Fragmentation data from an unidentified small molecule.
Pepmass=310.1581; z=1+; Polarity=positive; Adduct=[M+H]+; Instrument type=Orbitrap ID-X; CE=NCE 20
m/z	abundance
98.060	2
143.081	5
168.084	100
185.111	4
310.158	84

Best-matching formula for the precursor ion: C15H24N3O2S+. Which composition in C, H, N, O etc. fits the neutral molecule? C15H23N3O2S. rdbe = 6. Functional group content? amide; lactam; thiazole. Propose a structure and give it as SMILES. CC(NC(=O)C1CCCC(=O)N1)c1nc(C(C)(C)C)cs1.
